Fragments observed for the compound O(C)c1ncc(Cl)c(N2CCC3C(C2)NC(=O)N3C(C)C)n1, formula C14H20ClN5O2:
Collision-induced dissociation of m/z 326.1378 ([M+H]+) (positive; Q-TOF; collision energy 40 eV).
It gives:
mass <- c(82.065, 160.028, 172.027, 210.043, 224.059, 267.065, 284.091, 326.138)
height <- c(18, 17, 52, 21, 84, 100, 69, 15)
annotation <- c("C5H8N+", "C5H7ClN3O+", "C6H7ClN3O+", "C9H9ClN3O+", "C10H11ClN3O+", "C11H12ClN4O2+", "C11H15ClN5O2+", "C14H21ClN5O2+")
Collision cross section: 166.8
